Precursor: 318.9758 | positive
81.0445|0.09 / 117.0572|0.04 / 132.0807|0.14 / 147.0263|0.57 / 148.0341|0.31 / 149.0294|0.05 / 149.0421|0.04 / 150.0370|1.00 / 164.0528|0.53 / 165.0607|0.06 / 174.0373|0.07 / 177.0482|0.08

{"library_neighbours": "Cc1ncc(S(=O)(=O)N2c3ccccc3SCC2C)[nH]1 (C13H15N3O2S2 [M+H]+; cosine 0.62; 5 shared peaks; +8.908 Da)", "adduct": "[M+H]+", "formula": "C10H11IN2S", "smiles": "Cc1sc(C)c(C2C=CNC=N2)c1I", "name": "6-(4-iodo-2,5-dimethyl-3-thienyl)-1,6-dihydropyrimidine", "instrument": "Orbitrap ID-X", "collision_energy": "NCE 60%"}
